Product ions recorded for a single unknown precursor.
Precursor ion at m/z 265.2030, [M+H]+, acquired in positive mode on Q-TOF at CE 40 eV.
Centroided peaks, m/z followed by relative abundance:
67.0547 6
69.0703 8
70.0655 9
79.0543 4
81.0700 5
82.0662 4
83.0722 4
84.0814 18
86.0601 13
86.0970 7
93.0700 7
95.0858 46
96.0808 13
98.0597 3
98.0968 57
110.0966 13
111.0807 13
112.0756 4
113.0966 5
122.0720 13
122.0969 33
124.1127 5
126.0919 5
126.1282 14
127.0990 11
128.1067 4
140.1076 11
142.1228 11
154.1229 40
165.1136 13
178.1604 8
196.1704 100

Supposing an [M+H]+ ion, M works out to 265.2030 - 1.0073 = 264.1957 Da.
The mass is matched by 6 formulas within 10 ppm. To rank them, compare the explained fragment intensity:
C14H24N4O +2.7 ppm, 99%
C7H21FN10 +8.5 ppm, 61%
C11H25FN4O2 -1.6 ppm, 31%
C12H29N2O2P -3.6 ppm, 31%
Only C14H24N4O explains m/z 126.1282, assigning it to C8H16N+; C7H21FN10 does not.
C14H24N4O is favoured by the fragmentation data (+2.7 ppm; RDBE 5).
Reading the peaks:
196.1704 C12H22NO+, loss of C2H3N3
154.1229 C9H16NO+, loss of C5H9N3
122.0969 C8H12N+, loss of C6H13N3O
98.0968 C6H12N+, loss of C8H13N3O
95.0858 C7H11+, loss of C7H14N4O
Rough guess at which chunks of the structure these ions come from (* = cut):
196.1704 *C1CCN(CC2CCC(C)(C)O2)CC1
98.0968 *CN1CCC(*)CC1
Thus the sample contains 1-[(5,5-dimethyloxolan-2-yl)methyl]-4-(1H-1,2,4-triazol-1-yl)piperidine (C14H24N4O), drawn as CC1(C)CCC(CN2CCC(n3cncn3)CC2)O1.
